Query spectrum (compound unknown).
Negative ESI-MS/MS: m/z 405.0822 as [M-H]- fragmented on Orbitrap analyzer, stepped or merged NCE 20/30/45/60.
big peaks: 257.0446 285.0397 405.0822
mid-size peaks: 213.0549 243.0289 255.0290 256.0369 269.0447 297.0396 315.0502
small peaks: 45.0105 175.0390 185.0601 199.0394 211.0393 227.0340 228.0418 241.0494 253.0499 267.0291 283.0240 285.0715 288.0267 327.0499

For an [M-H]- ion, the uncharged species has mass 405.0822 + 1.0073 = 406.0895 Da.
How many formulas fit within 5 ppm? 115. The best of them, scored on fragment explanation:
C19H18O10 -1.3 ppm, 98%
C18H13F3N4O4 +1.4 ppm, 99%
C11H21F2N4O6PS +1.8 ppm, 99%
Parsimony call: C19H18O10 (-1.3 ppm, RDBE 11) beats C18H13F3N4O4, which covers the fragments equally but needs more heteroatom kinds.
Annotated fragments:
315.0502 C16H11O7-, loss of C3H6O3
297.0396 C16H9O6-, loss of C3H8O4
285.0397 C15H9O6-, loss of C4H8O4
257.0446 C14H9O5-, loss of C5H8O5
256.0369 C14H8O5-, loss of C5H9O5
255.0290 C14H7O5-, loss of C5H10O5
213.0549 C13H9O3-, loss of C6H8O7
Identified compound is Neolancerin; C19H18O10; O=c1c2cc(O)ccc2oc2cc(O)c(C3OC(CO)C(O)C(O)C3O)c(O)c12
NPClassifier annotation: Shikimates and Phenylpropanoids > Xanthones > Plant xanthones
Producer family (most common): Hypericaceae
